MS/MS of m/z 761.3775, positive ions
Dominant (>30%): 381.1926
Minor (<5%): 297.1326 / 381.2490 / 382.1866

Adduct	[2M+H]+
Neutral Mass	380.1848
Formula	C21H24N4O3
Instrument	Bruker timsTOF Pro 2
Collision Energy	40 eV
Ccs	283.7
